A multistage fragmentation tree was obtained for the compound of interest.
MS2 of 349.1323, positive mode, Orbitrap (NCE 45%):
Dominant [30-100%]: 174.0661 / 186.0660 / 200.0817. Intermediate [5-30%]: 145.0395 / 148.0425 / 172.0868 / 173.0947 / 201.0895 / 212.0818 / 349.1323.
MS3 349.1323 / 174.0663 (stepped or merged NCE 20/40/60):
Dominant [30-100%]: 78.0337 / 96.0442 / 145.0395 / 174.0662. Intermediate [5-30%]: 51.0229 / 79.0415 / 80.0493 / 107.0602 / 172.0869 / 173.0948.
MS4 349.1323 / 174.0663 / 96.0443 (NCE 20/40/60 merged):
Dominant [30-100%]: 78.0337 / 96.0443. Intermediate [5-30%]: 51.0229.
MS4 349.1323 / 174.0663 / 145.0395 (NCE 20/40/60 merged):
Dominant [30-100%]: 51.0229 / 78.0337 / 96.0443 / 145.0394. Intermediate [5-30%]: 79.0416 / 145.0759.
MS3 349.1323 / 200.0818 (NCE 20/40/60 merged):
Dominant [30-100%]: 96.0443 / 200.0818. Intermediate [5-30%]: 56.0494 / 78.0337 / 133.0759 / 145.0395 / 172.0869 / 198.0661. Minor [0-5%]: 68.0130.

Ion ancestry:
C16H21N4O3S+, minus C7H13NO2S gives C9H8N3O+, minus CH3N gives C8H5N2O+
C16H21N4O3S+, minus C5H11NO2S gives C11H10N3O+
Question: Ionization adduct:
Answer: [M+H]+
Question: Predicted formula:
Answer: C16H20N4O3S
Question: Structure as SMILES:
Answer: C1CC1S(=O)(=O)N(C)CC1CN(c2cc(=O)n3ccccc3n2)C1
